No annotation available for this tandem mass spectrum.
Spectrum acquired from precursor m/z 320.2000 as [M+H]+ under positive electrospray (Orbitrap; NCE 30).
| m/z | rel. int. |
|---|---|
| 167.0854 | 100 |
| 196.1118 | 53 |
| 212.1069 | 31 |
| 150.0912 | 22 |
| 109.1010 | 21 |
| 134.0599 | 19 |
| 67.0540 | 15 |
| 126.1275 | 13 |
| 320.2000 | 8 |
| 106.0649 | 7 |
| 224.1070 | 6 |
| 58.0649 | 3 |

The [M+H]+ assignment implies a neutral mass of 320.2000 - 1.0073 = 319.1927 Da.
For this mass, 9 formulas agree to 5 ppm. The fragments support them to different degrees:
C12H23F2N7O -1.5 ppm, 91%
C15H22FN7 +2.0 ppm, 73%
C22H25NO -2.8 ppm, 100%
Fragment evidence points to C22H25NO; deviation -2.8 ppm, 11 rings plus double bonds.
How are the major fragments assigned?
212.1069 C14H14NO+, loss of C8H12
196.1118 C14H14N+, loss of C8H12O
167.0854 C13H11+, loss of C9H15NO
150.0912 C9H12NO+, loss of C13H14
134.0599 C8H8NO+, loss of C14H18
109.1010 C8H13+, loss of C14H13NO
67.0540 C5H7+, loss of C17H19NO
Structural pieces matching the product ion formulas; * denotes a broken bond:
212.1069 *NC(=O)C(c1ccccc1)c1ccccc1
167.0854 *C(c1ccccc1)c1ccccc1
150.0912 *C(=O)NCCC1=CCCCC1
109.1010 *CCC1=CCCCC1
The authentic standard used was N-[2-(1-cyclohexen-1-yl)ethyl]-2,2-diphenylacetamide, C22H25NO, SMILES O=C(NCCC1=CCCCC1)C(c1ccccc1)c1ccccc1.
